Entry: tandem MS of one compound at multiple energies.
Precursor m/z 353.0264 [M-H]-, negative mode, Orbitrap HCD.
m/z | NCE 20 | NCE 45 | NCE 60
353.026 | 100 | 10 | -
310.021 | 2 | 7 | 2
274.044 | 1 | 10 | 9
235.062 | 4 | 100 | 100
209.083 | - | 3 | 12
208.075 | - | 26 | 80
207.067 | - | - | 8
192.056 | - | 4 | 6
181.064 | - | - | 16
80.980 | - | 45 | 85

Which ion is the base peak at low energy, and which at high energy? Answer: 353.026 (C17H10ClN4OS-) and 235.062 (C13H7N4O-), respectively.
1. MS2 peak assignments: 235.062 C13H7N4O-, 209.083 C12H9N4-, 208.075 C12H8N4-, 80.980 C4HS-
2. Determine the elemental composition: C17H11ClN4OS
3. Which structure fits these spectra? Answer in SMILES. O=C(Nc1ccc(-c2nc3ccncc3[nH]2)cc1)c1csc(Cl)c1
